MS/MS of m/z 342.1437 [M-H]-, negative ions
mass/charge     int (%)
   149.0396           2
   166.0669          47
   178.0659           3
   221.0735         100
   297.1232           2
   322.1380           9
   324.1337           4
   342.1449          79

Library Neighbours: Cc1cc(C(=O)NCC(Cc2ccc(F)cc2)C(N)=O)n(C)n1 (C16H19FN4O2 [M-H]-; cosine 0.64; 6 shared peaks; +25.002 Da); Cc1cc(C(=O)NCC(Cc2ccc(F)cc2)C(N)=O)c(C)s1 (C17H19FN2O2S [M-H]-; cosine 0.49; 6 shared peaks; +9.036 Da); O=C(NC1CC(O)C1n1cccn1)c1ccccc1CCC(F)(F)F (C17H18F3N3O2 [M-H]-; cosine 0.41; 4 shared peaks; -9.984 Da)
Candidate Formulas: C16H20F3N3O2 (+0.6 ppm), C10H22FN5O7 (+1.9 ppm), C16H23F2N3OS (-5.9 ppm), C14H22FN5O2S (+9.2 ppm); 51 CHNOPSFCl formulas within 10 ppm
Formula: C16H20F3N3O2
Neutral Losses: H2O (water) to 324.1337, FH (hydrogen fluoride) to 322.1380
Smiles: NC(=O)C(CNC(=O)N1CCC(F)(F)CC1)Cc1ccc(F)cc1
Instrument: Bruker timsTOF Pro 2
Collision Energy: 20 eV
Ccs: 188.2
